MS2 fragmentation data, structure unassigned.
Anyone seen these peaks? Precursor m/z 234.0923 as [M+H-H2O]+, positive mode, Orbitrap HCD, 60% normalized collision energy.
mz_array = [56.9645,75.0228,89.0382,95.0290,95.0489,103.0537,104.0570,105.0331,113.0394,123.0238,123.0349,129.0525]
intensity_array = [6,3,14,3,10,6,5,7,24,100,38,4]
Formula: C13H14FNO3
Smiles: O=C(O)C1CCCN(C(=O)c2ccccc2F)C1
